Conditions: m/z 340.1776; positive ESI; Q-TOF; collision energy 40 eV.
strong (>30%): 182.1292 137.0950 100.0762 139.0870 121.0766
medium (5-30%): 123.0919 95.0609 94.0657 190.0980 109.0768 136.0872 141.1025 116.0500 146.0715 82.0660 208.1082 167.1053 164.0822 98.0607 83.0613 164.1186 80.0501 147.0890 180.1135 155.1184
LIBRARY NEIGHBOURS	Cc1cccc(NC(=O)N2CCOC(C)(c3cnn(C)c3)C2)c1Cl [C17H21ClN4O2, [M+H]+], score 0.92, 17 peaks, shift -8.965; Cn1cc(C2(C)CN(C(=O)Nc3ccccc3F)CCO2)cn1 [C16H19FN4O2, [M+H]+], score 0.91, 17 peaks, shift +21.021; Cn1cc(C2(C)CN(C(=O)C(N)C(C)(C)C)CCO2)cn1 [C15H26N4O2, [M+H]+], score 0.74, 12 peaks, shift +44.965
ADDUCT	[M+H]+
FORMULA	C18H21N5O2
DIAGNOSTIC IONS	100.0762 = methylene-morpholinium
GROUPS	nitrile, urea, benzene ring, morpholine, pyrazole
SMILES	Cn1cc(C2(C)CN(C(=O)NCc3cccc(C#N)c3)CCO2)cn1
